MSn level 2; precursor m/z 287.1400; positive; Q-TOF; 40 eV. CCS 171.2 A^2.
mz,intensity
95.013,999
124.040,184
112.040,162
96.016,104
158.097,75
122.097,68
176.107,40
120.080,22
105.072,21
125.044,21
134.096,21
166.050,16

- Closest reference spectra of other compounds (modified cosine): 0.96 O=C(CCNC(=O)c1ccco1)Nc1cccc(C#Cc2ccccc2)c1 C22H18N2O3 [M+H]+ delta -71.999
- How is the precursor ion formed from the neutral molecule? [M+H]+
- Formulas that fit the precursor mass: C16H18N2O3 (+3.4 ppm), C11H18F4N2O2 (+8.0 ppm), C11H16F2N6O (-9.2 ppm); 30 CHNOPSFCl formulas within 10 ppm
- what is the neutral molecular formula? C16H18N2O3
- How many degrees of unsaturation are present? 9
- Structure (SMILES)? O=C(CCNC(=O)c1ccco1)Nc1ccc(C)c(C)c1
